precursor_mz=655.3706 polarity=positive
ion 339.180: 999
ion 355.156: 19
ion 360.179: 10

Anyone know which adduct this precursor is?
[2M+Na]+
Elemental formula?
C17H24N4O2
Which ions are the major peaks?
339.180 C17H24N4NaO2+
Instrument:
Bruker timsTOF Pro 2
Energy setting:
20 eV
CCS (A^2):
255.1
